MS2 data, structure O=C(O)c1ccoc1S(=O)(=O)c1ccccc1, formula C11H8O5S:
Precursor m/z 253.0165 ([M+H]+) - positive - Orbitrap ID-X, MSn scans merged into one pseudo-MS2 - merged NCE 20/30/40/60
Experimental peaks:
44.9793   8 | 51.0229   29 = C4H3+ | 53.0385   20 = C4H5+ | 77.0384   24 = C6H5+ | 95.0489   22 | 97.0104   62 = C5H5S+ | 109.0104   14 | 125.0053   49 = C6H5OS+ | 137.0050   6 | 153.0002   100 | 235.0059   31 = C11H7O4S+ | 253.0162   60 = C11H9O5S+
